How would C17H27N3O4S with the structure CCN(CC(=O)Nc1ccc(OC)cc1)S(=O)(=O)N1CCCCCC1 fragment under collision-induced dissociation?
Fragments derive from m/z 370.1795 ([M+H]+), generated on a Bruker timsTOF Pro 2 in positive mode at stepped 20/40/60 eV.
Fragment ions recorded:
major (> 30 %): 100.112 [C6H14N+], 122.061 [C7H8NO+], 219.117, 271.075 [C11H15N2O4S+]. moderate (5–30 %): 95.050 [C6H7O+], 98.097 [C6H12N+], 122.028 [C3H8NO2S+], 134.060 [C8H8NO+], 162.058 [C6H12NO2S+], 207.113 [C11H15N2O2+], 273.073, 370.180 [C17H28N3O4S+]. minor (≤ 5 %): 70.065 [C4H8N+], 93.996 [CH4NO2S+], 96.081 [C6H10N+], 150.055 [C8H8NO2+], 179.118 [C10H15N2O+], 221.114, 237.127, 243.080 [C10H15N2O3S+].
CCS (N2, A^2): 186.3
